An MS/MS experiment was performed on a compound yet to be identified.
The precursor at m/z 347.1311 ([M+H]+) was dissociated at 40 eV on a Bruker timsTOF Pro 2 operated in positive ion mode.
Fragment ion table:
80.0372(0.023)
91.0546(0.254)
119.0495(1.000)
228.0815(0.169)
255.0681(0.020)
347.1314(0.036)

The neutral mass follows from [M+H]+ as 347.1311 - 1.0073 = 346.1238 Da.
How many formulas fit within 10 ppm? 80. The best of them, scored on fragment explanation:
C11H18N6O7 +0.4 ppm, 100%
C22H19ClN2 +0.4 ppm, 100%
C20H15FN4O +2.4 ppm, 100%
C12H14N10O3 -3.5 ppm, 100%
C20H18N4S -4.0 ppm, 100%
Both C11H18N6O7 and C20H15FN4O rationalize the MS/MS pattern to the same extent, and the correct formula is C20H15FN4O (+2.4 ppm, RDBE 15).
Explaining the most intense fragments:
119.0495 C8H7O+, loss of C12H9FN4
91.0546 C7H7+, loss of C13H9FN4O
Each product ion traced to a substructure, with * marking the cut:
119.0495 *C(=O)c1ccc(C)cc1
91.0546 *c1ccc(C)cc1
Record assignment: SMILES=Cc1ccc(C(=O)Nc2c(-c3ccc(F)cc3)nc3ncccn23)cc1; formula=C20H15FN4O
